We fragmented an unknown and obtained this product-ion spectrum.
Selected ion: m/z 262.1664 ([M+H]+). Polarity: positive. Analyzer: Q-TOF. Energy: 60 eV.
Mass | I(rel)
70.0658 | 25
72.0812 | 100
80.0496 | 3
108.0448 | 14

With [M+H]+ as the ion type, we get M = 262.1664 - 1.0073 = 261.1591.
A 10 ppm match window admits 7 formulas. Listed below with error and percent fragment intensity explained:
C13H19N5O +0.6 ppm, 100%
C13H27NS2 +2.4 ppm, 88%
C10H20FN5O2 -3.8 ppm, 90%
C11H24N3O2P -5.7 ppm, 90%
C12H23NO5 +5.7 ppm, 88%
The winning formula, C13H19N5O, shows a +0.6 ppm deviation and RDBE 7.
Interpretation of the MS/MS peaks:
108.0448 C6H6NO+, loss of C7H14N4
80.0496 C5H6N+, loss of C8H14N4O
72.0812 C4H10N+, loss of C9H10N4O
70.0658 C4H8N+, loss of C9H12N4O
For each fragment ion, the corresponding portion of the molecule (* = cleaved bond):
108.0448 *C(=O)c1cccn1C
80.0496 *c1cccn1C
72.0812 *CCN(C)C
70.0658 *CCN(C)C
We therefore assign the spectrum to CN(C)CCn1cc(NC(=O)c2cccn2C)cn1, a compound of formula C13H19N5O.
